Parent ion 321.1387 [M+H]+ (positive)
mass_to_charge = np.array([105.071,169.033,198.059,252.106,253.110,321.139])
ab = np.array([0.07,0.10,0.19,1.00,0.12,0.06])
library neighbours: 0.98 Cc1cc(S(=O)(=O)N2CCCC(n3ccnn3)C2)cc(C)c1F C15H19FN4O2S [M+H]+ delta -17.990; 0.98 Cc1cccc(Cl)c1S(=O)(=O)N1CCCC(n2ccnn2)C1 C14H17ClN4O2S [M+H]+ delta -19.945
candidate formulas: C9H19F3N4O5 (+2.1 ppm), C15H20N4O2S (+2.3 ppm), C14H25ClN2O2S (-3.4 ppm); 50 CHNOPSFCl formulas within 10 ppm
formula: C15H20N4O2S
name: 1-(2,5-dimethylbenzenesulfonyl)-3-(1H-1,2,3-triazol-1-yl)piperidine
smiles: O=S(=O)(c1cc(C)ccc1C)N1CCCC(n2ccnn2)C1
instrument: Bruker timsTOF Pro 2
collision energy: 20 eV
ccs: 173.6
